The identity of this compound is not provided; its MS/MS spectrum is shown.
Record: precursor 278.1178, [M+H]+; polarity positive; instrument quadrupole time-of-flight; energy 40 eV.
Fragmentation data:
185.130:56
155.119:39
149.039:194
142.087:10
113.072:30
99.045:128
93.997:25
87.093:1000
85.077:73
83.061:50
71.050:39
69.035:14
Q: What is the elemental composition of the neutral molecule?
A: C10H19N3O4S
Q: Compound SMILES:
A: CNS(=O)(=O)N1CCN(C(=O)C2CCOC2)CC1
